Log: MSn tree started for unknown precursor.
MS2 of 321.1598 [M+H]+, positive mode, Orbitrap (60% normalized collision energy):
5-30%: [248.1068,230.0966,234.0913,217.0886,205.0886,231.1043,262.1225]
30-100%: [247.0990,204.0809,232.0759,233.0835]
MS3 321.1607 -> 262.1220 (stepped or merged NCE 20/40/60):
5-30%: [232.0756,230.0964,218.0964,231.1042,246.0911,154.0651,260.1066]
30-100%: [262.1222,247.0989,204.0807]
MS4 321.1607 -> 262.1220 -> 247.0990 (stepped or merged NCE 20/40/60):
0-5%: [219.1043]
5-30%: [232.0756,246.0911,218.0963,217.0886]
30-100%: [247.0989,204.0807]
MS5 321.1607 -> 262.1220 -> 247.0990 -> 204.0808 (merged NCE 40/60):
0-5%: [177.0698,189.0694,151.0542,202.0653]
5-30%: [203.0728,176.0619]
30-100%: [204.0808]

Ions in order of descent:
C20H21N2O2+ -(C2H5NO)-> C18H16NO+ -(CH3)-> C17H13NO+ -(C2H3O)-> C15H10N+
{"formula": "C20H20N2O2", "smiles": "COc1cccc(-c2[nH]c3ccccc3c2C2CCC(=O)N2C)c1"}
